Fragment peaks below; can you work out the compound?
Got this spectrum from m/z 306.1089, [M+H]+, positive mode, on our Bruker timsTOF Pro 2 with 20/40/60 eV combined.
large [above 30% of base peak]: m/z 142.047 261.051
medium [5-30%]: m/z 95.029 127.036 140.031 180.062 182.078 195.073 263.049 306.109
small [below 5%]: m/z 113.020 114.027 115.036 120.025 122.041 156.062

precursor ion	C12H18F2N3O2S+
neutral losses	C2H7N (dimethylamine or ethylamine) to 261.051
formula	C12H17F2N3O2S
name	{[1-(2,4-difluorophenyl)pyrrolidin-3-yl]sulfamoyl}dimethylamine
smiles	CN(C)S(=O)(=O)NC1CCN(c2ccc(F)cc2F)C1
